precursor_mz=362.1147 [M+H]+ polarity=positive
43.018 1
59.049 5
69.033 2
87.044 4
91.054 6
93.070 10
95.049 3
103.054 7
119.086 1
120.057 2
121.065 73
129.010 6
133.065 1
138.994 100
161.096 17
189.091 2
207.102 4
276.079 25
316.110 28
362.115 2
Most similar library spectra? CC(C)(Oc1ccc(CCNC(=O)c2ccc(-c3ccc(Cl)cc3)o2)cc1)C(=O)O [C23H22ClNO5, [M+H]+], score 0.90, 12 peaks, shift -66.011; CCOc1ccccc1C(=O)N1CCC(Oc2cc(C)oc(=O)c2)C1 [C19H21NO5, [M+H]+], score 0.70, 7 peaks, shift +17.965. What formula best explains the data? C19H20ClNO4. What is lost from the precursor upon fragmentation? CH2O2 (formic acid (or H2O + CO)) to 316.110. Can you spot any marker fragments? 91.054 = benzyl/tropylium. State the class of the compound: Phenoxyacetic acid derivatives. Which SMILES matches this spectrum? C(Cc1ccc(OC(C)(C)C(=O)O)cc1)NC(=O)c1ccc(Cl)cc1. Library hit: bezafibrate. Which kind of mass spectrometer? Orbitrap ID-X. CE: stepped or merged NCE 20/30/60.
